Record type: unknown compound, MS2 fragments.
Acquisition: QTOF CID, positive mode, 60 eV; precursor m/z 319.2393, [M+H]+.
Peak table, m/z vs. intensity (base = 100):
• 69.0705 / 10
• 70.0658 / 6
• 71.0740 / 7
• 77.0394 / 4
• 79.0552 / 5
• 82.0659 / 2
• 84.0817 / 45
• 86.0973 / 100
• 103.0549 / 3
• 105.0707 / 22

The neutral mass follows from [M+H]+ as 319.2393 - 1.0073 = 318.2320 Da.
A 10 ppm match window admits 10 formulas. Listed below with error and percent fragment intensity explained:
C16H31FN2O3 +0.5 ppm, 100%
C12H30N8S +1.9 ppm, 86%
C19H30N2O2 +4.1 ppm, 100%
C12H27FN8O +8.9 ppm, 100%
Tie-break: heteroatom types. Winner C19H30N2O2 (+4.1 ppm, RDBE 6); runner-up C16H31FN2O3 needs more element kinds.
Product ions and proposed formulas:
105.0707 C8H9+, loss of C11H22N2O2
86.0973 C5H12N+, loss of C14H19NO2
84.0817 C5H10N+, loss of C14H21NO2; tetrahydropyridinium (piperidine type)
71.0740 C4H9N+, loss of C15H22NO2
69.0705 C5H9+, loss of C14H22N2O2
Final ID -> CC(C)(C)C(N)C(=O)N1CCC(OCCc2ccccc2)CC1 | C19H30N2O2
Be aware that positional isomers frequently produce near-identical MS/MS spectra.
